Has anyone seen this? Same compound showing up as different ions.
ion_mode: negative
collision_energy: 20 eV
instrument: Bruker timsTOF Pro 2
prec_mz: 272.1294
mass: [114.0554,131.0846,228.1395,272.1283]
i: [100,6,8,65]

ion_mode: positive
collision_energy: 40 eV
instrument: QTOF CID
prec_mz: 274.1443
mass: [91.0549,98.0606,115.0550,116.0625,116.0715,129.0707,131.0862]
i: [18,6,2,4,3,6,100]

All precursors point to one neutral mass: 273.1367 from 272.1294 as [M-H]-; 273.1370 from 274.1443 as [M+H]+.
Formula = C16H19NO3
Fragments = from the [M-H]- precursor, 228.1395 C15H18NO-; 131.0846 C10H11-; 114.0554 C5H8NO2-
Smiles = O=C(O)C1CCN(C(=O)C2CCCc3ccccc32)C1
